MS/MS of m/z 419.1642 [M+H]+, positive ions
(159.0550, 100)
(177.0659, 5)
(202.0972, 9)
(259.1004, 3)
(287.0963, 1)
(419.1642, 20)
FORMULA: C22H22N6OS
SMILES: Cc1csc(-c2ccc(N3CCN(C(=O)c4nn(C)c5ccccc45)CC3)nc2)n1
NAME: 1-METHYL-3-{4-[5-(4-METHYL-1,3-THIAZOL-2-YL)PYRIDIN-2-YL]PIPERAZINE-1-CARBONYL}-1H-INDAZOLE
INSTRUMENT: Orbitrap ID-X
COLLISION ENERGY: NCE 30
